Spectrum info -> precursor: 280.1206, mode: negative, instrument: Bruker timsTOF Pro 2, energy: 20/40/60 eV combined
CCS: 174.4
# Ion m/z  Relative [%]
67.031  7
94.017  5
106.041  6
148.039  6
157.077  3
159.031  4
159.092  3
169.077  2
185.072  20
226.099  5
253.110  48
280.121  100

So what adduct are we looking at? [M-H]-
If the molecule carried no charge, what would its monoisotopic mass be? 281.1277
Annotate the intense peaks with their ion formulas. 185.072 C11H9N2O-; 159.031 C7H3N4O-; 157.077 C10H9N2-; 67.031 C3H3N2-
What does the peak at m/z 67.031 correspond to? C3H3N2-
Empirical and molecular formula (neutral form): C15H15N5O
Groups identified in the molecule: amide, benzene ring, pyrazole
In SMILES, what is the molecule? Cc1ccc(-n2cc(NC(=O)c3cc[nH]n3)cn2)c(C)c1
